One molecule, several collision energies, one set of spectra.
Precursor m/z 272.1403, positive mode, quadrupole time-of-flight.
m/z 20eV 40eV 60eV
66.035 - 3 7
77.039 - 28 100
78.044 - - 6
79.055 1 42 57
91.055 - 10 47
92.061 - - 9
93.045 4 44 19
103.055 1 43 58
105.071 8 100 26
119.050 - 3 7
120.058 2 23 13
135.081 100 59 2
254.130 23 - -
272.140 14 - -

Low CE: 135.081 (C9H11O+) most intense. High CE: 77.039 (C6H5+) most intense.
- Give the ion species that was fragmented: [M+H]+
- What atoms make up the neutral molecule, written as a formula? C15H17N3O2
- Any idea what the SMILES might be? COc1cccc(CCNC(=O)c2cnc(C)cn2)c1
